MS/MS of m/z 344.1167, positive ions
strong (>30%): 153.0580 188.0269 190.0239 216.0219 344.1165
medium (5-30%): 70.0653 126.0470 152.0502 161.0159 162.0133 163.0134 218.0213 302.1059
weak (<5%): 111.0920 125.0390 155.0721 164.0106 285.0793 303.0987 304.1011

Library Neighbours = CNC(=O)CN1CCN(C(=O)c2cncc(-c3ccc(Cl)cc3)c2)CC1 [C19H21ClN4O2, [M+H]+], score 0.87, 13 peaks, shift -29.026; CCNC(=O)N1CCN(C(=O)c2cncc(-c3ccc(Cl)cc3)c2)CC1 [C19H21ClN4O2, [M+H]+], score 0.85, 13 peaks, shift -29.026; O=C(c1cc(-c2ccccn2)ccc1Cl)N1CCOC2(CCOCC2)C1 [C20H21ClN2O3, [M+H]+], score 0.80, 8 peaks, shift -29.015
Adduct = [M+H]+
Formula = C18H18ClN3O2
Neutral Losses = C2H2O (ketene) to 302.1059
Groups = amide, benzene ring, pyridine, pyrrolidine, aryl chloride
Smiles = CC(=O)NC1CCN(C(=O)c2cncc(-c3ccc(Cl)cc3)c2)C1
Instrument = Bruker timsTOF Pro 2
Collision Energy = stepped 20/40/60 eV
Ccs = 186.5
